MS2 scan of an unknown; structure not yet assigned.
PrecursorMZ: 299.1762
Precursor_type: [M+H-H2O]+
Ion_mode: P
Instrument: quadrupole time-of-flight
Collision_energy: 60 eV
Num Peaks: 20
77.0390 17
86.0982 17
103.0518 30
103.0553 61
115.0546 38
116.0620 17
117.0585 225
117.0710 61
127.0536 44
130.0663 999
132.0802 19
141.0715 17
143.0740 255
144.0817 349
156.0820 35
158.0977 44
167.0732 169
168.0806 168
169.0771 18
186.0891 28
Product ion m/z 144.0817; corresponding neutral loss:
C8H13NO2
Identify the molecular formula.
C18H24N2O3
Hydrogen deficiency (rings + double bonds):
8
Any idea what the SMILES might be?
C(=O)(NCC1(O)Cc2ccccc2C1)C1CCCCN1C(C)=O
